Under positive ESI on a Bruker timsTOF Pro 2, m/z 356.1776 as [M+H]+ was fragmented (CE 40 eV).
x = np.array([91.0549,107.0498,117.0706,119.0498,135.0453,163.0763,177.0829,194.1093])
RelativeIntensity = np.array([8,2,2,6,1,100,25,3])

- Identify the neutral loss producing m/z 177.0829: C10H13NO2
- Which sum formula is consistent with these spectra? C20H22FN3O2
- Determine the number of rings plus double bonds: 11
- Structural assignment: CCn1c(CNC(C)c2ccc3c(c2)OCCO3)nc2c(F)cccc21
- Name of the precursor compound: [1-(2,3-dihydro-1,4-benzodioxin-6-yl)ethyl][(1-ethyl-4-fluoro-1H-1,3-benzodiazol-2-yl)methyl]amine
